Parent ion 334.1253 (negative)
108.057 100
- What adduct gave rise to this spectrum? [M+Cl]-
- what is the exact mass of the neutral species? 299.1558
- Formula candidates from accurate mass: C13H19F2N5O (+0.4 ppm), C13H27F2NS2 (+2.0 ppm), C12H24ClF2N3O (-5.7 ppm), C13H22FN5S (-7.0 ppm), C12H27Cl2N3O (+9.3 ppm); 21 CHNOPSFCl formulas within 10 ppm
- Neutral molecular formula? C13H19F2N5O
- PRECURSOR_FORMULA: C13H19ClF2N5O-
- SMILES: Cc1nnccc1NC(=O)NCC1CCCN1CC(F)F
- What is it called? 3-{[1-(2,2-difluoroethyl)pyrrolidin-2-yl]methyl}-1-(3-methylpyridazin-4-yl)urea
- Instrument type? Bruker timsTOF Pro 2
- Collision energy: 40 eV
- CCS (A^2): 247.4
